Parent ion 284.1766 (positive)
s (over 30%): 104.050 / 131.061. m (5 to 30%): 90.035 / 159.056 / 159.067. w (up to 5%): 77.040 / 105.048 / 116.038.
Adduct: [M+H]+
Candidate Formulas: C17H21N3O (+3.0 ppm), C7H22FN9S (-3.4 ppm), C7H19F2N9O (+4.5 ppm); 14 CHNOPSFCl formulas within 10 ppm
Formula: C17H21N3O
Diagnostic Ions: 77.040 = phenyl
Groups: amide, benzene ring, imidazole
Smiles: Cc1nc2c(C(=O)NCC3(C4CC4)CCC3)cccc2[nH]1
Instrument: Bruker timsTOF Pro 2
Collision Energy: 60 eV
